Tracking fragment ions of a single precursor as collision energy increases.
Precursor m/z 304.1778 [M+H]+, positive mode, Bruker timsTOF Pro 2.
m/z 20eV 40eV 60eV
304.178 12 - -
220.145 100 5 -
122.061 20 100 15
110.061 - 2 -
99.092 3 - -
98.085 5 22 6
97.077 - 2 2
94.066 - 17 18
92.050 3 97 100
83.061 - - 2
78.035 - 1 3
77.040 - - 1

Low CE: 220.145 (C12H18N3O+) most intense. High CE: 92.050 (C6H6N+) most intense.
fragments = 220.145 C12H18N3O+; 122.061 C7H8NO+; 98.085 C5H10N2+; 94.066 C6H8N+; 92.050 C6H6N+
formula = C15H21N5O2
smiles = COc1ncccc1CN1CCN(C)C(c2nc(C)no2)C1
name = 4-[(2-methoxypyridin-3-yl)methyl]-1-methyl-2-(3-methyl-1,2,4-oxadiazol-5-yl)piperazine
